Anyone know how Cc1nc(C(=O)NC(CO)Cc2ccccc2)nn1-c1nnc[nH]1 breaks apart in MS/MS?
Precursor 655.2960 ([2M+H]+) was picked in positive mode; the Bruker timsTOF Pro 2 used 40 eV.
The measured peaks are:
data <- data.frame(mz = c(328.1529, 194.0793, 310.1413, 134.0971, 195.0631, 117.0709),
  ab = c(999, 144, 138, 112, 38, 32),
  assignment = c("C15H18N7O2+", "C6H8N7O+", "C15H16N7O+", "C9H12N+", NA, "C9H9+"))
Collision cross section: 263.3
